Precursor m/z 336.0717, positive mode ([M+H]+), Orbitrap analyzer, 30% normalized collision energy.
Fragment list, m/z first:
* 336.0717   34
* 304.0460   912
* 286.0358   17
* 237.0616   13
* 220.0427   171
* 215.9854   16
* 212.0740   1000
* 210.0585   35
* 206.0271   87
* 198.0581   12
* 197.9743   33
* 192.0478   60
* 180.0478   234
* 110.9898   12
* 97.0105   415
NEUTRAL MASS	335.0650
PRECURSOR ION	C16H18NO3S2+
FRAGMENTS	304.0460 C15H14NO2S2+, 220.0427 C11H10NO2S+, 212.0740 C10H14NO2S+, 210.0585 C10H12NO2S+, 206.0271 C10H8NO2S+, 192.0478 C10H10NOS+, 180.0478 C9H10NOS+, 97.0105 C5H5S+
NEUTRAL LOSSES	CH4O (methanol) to 304.0460
FORMULA	C16H17NO3S2
RDBE	9
SMILES	N(C(=O)Cc1cccs1)c1sc2c(c1C(=O)OC)CCCC2
